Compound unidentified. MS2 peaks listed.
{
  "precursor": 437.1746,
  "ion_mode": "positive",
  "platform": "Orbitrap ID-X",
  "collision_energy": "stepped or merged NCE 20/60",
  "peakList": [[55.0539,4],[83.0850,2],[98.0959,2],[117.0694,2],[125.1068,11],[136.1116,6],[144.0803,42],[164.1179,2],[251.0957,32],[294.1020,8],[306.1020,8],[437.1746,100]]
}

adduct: [M+H]+
neutral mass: 436.1681
precursor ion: C22H25N6O2S+
fragments: 306.1020 C13H16N5O2S+; 294.1020 C12H16N5O2S+; 251.0957 C11H15N4OS+; 144.0803 C10H10N+; 55.0539 C4H7+
formula: C22H24N6O2S
rdbe: 14
groups: amide; benzene ring; indole; piperidine; pyrimidine
smiles: CC1CCCN(c2nn3c(C(=O)NCCc4c[nH]c5ccccc45)cc(=O)nc3s2)C1
